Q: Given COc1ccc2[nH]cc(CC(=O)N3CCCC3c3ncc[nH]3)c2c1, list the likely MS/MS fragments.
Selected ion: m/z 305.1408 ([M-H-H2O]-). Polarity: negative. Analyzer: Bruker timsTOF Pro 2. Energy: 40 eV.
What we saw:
LARGE (>30%)	95.0621 221.1097 209.0722
MEDIUM (5-30%)	183.0918
SMALL (<5%)	78.0347 104.0508 79.0293 305.1423
